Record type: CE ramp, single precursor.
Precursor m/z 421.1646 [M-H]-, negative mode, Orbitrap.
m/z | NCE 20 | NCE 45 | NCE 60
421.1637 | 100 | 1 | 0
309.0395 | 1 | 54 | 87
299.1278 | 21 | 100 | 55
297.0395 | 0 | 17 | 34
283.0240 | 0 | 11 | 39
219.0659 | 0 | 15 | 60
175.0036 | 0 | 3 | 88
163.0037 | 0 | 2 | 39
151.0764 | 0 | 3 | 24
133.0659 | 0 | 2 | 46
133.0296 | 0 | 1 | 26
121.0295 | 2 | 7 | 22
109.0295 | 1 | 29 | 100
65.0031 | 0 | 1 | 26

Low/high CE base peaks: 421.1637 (C25H25O6-) / 109.0295 (C6H5O2-).
What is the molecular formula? C25H26O6
Biosynthetic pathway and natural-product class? Shikimates and Phenylpropanoids; Flavonoids; Flavones
Connectivity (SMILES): c1(O)cc(O)c2c(=O)c(CC=C(C)C)c(-c3ccc(O)cc3O)oc2c1CC=C(C)C
Chemical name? Mulberrin
Name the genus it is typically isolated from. Morus
